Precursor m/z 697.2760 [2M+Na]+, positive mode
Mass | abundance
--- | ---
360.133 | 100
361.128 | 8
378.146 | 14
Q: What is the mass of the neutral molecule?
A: 337.1426
Q: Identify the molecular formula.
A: C19H19N3O3
Q: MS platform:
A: Bruker timsTOF Pro 2
Q: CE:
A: 40 eV
Q: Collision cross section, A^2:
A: 248.4
